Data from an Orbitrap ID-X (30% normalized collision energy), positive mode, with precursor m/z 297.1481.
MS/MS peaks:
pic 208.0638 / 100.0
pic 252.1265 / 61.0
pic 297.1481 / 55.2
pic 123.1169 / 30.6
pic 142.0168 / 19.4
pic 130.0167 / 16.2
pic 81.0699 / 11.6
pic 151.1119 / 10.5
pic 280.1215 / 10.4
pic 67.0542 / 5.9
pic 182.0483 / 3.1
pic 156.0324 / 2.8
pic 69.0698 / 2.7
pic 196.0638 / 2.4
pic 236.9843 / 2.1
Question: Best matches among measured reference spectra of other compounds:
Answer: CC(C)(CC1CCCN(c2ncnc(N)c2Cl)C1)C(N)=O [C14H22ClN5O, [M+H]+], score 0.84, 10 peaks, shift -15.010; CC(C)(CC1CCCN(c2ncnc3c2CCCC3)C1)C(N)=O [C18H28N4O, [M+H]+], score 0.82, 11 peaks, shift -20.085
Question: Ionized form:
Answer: [M+H]+
Question: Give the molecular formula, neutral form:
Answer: C14H21ClN4O
Question: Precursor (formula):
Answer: C14H22ClN4O+
Question: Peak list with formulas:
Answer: 252.1265 C13H19ClN3+, 208.0638 C10H11ClN3+, 142.0168 C5H5ClN3+, 130.0167 C4H5ClN3+, 123.1169 C9H15+
Question: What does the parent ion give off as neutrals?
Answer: CH3NO (formamide (or NH3 + CO)) to 252.1265
Question: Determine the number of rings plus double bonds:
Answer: 6
Question: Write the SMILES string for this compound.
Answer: CC(C)(CC1CCCN(c2ncncc2Cl)C1)C(N)=O
